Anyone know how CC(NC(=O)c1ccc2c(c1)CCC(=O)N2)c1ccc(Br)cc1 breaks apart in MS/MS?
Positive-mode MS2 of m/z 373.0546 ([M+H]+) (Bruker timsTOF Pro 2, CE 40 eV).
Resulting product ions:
182.9808 100% | 104.0624 72% | 174.0558 48% | 191.0823 24% | 148.0761 20% | 103.0548 6% | 78.0469 3%
